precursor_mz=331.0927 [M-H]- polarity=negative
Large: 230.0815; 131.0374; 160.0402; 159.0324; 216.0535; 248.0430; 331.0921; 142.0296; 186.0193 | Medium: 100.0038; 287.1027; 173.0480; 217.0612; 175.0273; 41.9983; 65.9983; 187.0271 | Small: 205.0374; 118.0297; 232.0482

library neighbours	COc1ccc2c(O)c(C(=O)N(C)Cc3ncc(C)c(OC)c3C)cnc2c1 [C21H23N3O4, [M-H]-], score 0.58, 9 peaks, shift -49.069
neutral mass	332.1008
candidate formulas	C14H18F2N2O3S (-1.9 ppm), C16H16N2O6 (-2.6 ppm), C16H19ClF2O3 (+2.7 ppm), C22H14F2O (-3.9 ppm), C14H15F3N2O4 (+4.8 ppm); 37 CHNOPSFCl formulas within 5 ppm
formula	C16H16N2O6
groups	carboxylic acid, amide, benzene ring, pyridine
name	Desidustat
smiles	O=C(O)CNC(=O)c1c(O)c2ccccc2n(OCC2CC2)c1=O
instrument	Orbitrap ID-X, MSn scans merged into one pseudo-MS2
collision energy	merged NCE 15/20/40/60
